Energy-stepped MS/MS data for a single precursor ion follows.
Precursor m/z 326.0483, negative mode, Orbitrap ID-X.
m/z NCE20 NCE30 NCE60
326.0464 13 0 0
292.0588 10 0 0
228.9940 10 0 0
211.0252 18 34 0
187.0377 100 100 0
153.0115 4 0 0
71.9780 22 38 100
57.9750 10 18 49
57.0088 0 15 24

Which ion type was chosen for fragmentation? [M-H]-
Identify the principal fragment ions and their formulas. 57.0088 CHN2O-
Which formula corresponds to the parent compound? C12H14ClN5O2S
Give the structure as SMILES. Cc1c(Cl)c(C(=O)NNC(=S)NCc2ccco2)nn1C
